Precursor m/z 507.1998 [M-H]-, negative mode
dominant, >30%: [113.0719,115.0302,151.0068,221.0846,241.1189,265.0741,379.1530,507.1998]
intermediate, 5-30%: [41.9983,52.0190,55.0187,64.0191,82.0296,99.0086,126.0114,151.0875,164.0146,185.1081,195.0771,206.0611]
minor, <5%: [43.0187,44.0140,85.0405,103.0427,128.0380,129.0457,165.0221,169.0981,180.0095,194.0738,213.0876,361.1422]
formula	C24H33ClN4O6
fragments	379.1530 C18H24ClN4O3-, 265.0741 C13H14ClN2O2-, 241.1189 C11H17N2O4-, 221.0846 C12H14ClN2-, 151.0068 C7H4ClN2-, 115.0302 C7H3N2-, 113.0719 C5H9N2O-, 41.9983 CNO-
smiles	Nc1ccc(C(=O)NC(C(=O)N2CCCC2C(=O)NC2CC(=O)OC2OCC)C(C)(C)C)cc1Cl
name	Belnacasan
instrument	Orbitrap ID-X, MSn scans merged into one pseudo-MS2
collision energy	stepped or merged NCE 20/30/40/60
